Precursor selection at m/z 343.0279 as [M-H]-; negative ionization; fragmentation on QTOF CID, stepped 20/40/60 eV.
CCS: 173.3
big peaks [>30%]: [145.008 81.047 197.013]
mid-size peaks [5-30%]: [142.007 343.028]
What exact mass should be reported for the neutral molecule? 344.0346. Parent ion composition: C12H12ClN4O4S-. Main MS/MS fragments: 197.013 C8H6ClN2O2-; 145.008 C4H5N2O2S-; 81.047 C4H5N2-. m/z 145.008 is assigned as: C4H5N2O2S-. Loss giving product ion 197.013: C4H6N2O2S. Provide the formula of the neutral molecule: C12H13ClN4O4S. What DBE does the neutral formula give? 8. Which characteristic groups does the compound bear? amide; phenol; sulfonamide; benzene ring; imidazole; aryl chloride. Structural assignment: Cn1cnc(S(=O)(=O)NCC(=O)Nc2ccc(Cl)cc2O)c1.
